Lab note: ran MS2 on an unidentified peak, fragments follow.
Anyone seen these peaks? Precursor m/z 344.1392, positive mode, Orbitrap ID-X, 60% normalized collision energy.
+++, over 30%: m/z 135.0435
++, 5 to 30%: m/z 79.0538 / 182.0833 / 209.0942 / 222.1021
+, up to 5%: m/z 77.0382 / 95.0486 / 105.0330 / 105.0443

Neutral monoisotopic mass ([M+H]+): 344.1392 - 1.0073 = 343.1319 Da
A 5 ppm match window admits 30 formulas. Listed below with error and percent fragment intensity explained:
C21H17N3O2 -0.4 ppm, 100%
C11H15F2N9O2 +0.7 ppm, 100%
C12H19FN7O2P -0.8 ppm, 100%
C13H21N5O4S +1.5 ppm, 100%
C18H18FN3O3 -3.8 ppm, 100%
Equal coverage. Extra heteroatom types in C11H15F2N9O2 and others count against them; C21H17N3O2 stands (-0.4 ppm, RDBE 15).
MS2 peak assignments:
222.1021 C14H12N3+, loss of C7H6O2
209.0942 C13H11N3+, loss of C8H7O2
135.0435 C8H7O2+, loss of C13H11N3; methylenedioxybenzyl or methoxybenzoyl
95.0486 C6H7O+, loss of C15H11N3O
79.0538 C6H7+, loss of C15H11N3O2
Here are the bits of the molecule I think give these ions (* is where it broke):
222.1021 *CNc1cccc(-c2nc3ccccc3[nH]2)c1
209.0942 *Nc1cccc(-c2nc3ccccc3[nH]2)c1
135.0435 *Cc1ccc2c(c1)OCO2
79.0538 *c1cccc(*)c1
The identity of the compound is c1cc(NCc2ccc3c(c2)OCO3)cc(-c2nc3ccccc3[nH]2)c1, formula C21H17N3O2.
